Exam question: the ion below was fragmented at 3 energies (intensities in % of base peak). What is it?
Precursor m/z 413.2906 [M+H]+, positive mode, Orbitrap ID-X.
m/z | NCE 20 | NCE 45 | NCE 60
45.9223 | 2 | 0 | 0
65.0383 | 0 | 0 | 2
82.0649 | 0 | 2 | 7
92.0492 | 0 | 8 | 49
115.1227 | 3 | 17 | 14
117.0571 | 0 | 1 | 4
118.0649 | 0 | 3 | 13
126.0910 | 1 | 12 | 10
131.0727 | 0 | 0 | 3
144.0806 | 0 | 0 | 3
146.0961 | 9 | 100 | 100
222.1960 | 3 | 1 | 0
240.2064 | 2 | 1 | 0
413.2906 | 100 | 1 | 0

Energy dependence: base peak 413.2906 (C24H37N4O2+) at low CE -> 146.0961 (C10H12N+) at high CE.
1. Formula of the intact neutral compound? C24H36N4O2
2. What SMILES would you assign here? CCN1CCN(C(=O)CC2CCN(C(=O)C3(c4cccnc4)CCCC3)CC2)CC1
